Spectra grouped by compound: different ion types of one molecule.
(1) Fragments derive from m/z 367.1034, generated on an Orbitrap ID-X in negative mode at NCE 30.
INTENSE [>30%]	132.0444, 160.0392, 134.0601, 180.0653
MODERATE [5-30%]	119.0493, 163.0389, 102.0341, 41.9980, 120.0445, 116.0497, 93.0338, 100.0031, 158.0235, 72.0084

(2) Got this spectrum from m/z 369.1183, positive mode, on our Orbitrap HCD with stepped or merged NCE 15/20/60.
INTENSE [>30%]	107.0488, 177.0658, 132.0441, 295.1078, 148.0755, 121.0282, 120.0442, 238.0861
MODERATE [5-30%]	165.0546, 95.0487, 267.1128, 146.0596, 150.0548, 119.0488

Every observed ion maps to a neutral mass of 368.1107 from 367.1034 as [M-H]-, 368.1110 from 369.1183 as [M+H]+.
1. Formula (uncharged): C18H16N4O5
2. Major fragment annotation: from the [M+H]+ precursor, 165.0546 C9H9O3+, 148.0755 C9H10NO+, 132.0441 C8H6NO+, 107.0488 C7H7O+, 95.0487 C6H7O+
3. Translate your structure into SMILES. O=C(Cn1nnc2ccccc2c1=O)NC(Cc1ccc(O)cc1)C(=O)O
